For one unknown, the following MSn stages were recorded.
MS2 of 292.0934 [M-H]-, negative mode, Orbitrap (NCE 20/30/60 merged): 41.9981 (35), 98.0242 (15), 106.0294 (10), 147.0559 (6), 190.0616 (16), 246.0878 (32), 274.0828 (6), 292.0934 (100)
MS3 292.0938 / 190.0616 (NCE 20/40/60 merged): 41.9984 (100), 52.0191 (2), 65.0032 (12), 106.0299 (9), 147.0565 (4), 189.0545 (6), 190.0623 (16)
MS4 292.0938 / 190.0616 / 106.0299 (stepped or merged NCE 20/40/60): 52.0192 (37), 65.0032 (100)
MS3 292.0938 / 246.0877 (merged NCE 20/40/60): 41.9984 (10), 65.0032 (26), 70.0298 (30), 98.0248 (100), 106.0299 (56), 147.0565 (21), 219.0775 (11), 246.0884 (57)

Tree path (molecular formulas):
C13H14N3O5-, minus C4H6O3 gives C9H8N3O2-
C13H14N3O5-, minus CH2O2 gives C12H12N3O3-
1. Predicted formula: C13H15N3O5
2. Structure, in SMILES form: Cc1cc(C(=O)NCC(C)(O)C(=O)O)c2c(C)noc2n1
